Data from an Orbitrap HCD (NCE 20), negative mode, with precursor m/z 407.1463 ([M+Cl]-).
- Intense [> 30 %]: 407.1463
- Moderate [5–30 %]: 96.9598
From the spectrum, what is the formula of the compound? C17H23F3N4O2
